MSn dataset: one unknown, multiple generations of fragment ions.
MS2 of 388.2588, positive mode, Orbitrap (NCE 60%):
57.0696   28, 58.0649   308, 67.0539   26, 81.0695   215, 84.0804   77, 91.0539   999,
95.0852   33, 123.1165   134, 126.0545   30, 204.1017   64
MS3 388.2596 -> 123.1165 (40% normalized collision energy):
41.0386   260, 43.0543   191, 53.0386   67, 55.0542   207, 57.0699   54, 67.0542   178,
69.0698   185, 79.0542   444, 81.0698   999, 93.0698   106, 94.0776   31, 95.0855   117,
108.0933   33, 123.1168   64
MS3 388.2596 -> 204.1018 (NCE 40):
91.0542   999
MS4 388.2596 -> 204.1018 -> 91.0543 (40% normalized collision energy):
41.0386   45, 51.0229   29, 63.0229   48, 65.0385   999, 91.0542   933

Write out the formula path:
C22H34N3O3+ -(C13H19N3O3)-> C9H15+
C22H34N3O3+ -(C10H20N2O)-> C12H14NO2+ -(C5H7NO2)-> C7H7+
adduct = [M+H]+
formula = C22H33N3O3
smiles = CC1OCC(=O)N(Cc2ccccc2)C1C(=O)NC1CC(C)(C)NC(C)(C)C1
